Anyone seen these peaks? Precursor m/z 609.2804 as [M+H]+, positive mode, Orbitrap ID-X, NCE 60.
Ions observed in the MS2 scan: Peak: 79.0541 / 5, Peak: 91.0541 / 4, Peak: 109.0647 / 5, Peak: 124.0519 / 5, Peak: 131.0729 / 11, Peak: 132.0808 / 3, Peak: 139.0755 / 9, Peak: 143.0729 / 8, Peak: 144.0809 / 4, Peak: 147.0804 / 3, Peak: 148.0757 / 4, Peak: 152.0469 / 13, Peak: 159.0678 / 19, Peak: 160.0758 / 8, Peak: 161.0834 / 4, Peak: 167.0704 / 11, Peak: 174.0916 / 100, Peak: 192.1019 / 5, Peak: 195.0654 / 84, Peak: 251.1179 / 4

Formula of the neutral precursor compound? C33H40N2O9. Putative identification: reserpine. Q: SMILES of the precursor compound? COC(=O)C1C2CC3c4[nH]c5cc(OC)ccc5c4CCN3CC2CC(OC(=O)c2cc(OC)c(OC)c(OC)c2)C1OC. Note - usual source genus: Rauvolfia.
